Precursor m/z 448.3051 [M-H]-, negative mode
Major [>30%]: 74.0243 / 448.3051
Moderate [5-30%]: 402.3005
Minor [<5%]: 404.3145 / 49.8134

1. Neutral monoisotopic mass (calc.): 449.3141
2. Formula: C26H43NO5
3. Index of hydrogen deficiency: 6
4. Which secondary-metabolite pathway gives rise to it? Terpenoids > Steroids
5. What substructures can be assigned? carboxylic acid; amide; alcohol; steroid-type tetracycle
6. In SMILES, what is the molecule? CC(CCC(=O)NCC(=O)O)C1CCC2C3CCC4CC(O)CCC4(C)C3CC(O)C12C
7. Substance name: Glycodeoxycholic acid
8. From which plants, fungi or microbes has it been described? Streptomyces nigra, Caenorhabditis elegans
9. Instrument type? Orbitrap ID-X
10. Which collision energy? merged NCE 20/45/60
